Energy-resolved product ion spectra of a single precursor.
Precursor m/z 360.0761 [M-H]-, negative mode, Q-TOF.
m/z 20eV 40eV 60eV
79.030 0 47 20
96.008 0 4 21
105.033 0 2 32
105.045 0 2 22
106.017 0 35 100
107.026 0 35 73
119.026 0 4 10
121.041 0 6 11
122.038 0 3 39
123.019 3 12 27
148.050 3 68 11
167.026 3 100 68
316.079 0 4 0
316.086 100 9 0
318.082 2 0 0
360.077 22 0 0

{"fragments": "316.086 C16H15ClN3O2-, 167.026 C9H8ClO-, 148.050 C7H6N3O-, 123.019 C5H3N2O2-, 105.033 C7H5O-, 79.030 C4H3N2-", "formula": "C17H16ClN3O4", "smiles": "CC1C(c2cccc(Cl)c2)OCCN1C(=O)c1cnc(C(=O)O)cn1"}
